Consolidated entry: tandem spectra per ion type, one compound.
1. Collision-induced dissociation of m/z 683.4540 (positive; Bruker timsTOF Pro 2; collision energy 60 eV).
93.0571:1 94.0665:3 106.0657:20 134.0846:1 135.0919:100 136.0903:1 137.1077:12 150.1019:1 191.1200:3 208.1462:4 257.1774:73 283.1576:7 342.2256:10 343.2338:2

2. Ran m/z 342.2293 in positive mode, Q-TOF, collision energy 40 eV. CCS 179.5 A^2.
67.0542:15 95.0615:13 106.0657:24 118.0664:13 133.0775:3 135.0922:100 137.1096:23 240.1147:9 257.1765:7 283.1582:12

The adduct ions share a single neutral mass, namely 341.2234 from 683.4540 as [2M+H]+, 341.2220 from 342.2293 as [M+H]+.
Give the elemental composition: C19H27N5O
Interpreted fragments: from the [2M+H]+ precursor, 283.1576 C16H19N4O+, 257.1774 C15H21N4+, 137.1077 C8H13N2+, 135.0919 C8H11N2+, 106.0657 C7H8N+
Structure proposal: C1(NCc2ccc(NC(=O)NC(C)C)cc2)CCCc2c1cnn2C
